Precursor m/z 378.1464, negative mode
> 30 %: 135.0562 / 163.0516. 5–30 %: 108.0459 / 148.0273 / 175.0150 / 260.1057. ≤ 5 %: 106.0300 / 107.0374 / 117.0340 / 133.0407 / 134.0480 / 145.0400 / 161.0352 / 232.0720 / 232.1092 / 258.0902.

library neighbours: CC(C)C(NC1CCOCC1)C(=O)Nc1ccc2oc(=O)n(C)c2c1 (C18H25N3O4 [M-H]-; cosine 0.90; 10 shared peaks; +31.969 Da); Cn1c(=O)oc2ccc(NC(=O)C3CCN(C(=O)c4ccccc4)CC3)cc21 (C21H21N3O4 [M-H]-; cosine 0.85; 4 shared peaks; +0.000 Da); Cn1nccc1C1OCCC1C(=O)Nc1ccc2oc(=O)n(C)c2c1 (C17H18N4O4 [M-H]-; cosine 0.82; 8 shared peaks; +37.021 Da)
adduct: [M-H]-
candidate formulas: C21H21N3O4 (+1.2 ppm), C19H23F2N3OS (+1.8 ppm), C15H23F2N3O6 (-4.8 ppm), C14H21ClF3N7 (+9.9 ppm); 94 CHNOPSFCl formulas within 10 ppm
formula: C21H21N3O4
fragments: 260.1057 C13H14N3O3-; 163.0516 C8H7N2O2-; 148.0273 C7H4N2O2-; 135.0562 C7H7N2O-; 108.0459 C6H6NO-
groups: amide, benzene ring, pyrrolidine
smiles: Cn1c(=O)oc2ccc(NC(=O)C3CCCN3C(=O)Cc3ccccc3)cc21
instrument: Bruker timsTOF Pro 2
collision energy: 60 eV
ccs: 196.2
